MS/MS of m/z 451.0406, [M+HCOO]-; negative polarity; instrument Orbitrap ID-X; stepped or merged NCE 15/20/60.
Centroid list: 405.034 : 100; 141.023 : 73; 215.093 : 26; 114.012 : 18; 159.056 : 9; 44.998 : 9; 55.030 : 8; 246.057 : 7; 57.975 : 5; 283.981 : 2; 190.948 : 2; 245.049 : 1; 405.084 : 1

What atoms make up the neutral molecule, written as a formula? C18H16Cl2N4OS
What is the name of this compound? N-({5-[(3,4-dichlorobenzyl)sulfanyl]-4-methyl-4H-1,2,4-triazol-3-yl}methyl)benzamide
Structural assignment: Cn1c(CNC(=O)c2ccccc2)nnc1SCc1ccc(Cl)c(Cl)c1
